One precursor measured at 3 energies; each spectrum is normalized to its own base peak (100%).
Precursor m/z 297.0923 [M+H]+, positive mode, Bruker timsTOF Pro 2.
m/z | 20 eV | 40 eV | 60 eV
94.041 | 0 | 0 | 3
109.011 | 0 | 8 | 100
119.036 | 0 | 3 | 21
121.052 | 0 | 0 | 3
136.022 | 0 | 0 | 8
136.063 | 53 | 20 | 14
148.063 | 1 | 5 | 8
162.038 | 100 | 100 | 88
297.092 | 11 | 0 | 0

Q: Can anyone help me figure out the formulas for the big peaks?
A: 162.038 C9H8NS+, 136.063 C5H6N5+, 119.036 C5H3N4+
Q: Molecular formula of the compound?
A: C14H12N6S
Q: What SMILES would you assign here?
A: c1ccc2sc(CCNc3ncnc4nc[nH]c34)nc2c1
